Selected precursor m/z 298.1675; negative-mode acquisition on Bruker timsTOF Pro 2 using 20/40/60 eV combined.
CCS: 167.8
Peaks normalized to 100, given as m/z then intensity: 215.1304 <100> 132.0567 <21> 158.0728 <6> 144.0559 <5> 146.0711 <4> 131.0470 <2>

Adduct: [M-H]-
Formula: C16H21N5O
Smiles: O=C(NC1CC1)N1CCCN(c2nc3ccccc3[nH]2)CC1
